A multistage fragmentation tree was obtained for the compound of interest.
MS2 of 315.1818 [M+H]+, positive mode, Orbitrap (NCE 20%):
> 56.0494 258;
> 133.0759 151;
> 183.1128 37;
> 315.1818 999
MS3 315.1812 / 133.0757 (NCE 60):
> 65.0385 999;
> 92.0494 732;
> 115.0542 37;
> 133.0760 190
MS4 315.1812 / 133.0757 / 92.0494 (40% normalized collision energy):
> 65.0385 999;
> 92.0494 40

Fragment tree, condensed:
C17H23N4O2+, minus C9H14N2O2 gives C8H9N2+, minus C2H3N gives C6H6N+
From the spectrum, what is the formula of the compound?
C17H22N4O2
Give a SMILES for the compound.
Cc1nc2ccccc2n1C1CN(C(=O)NCC2CCCO2)C1
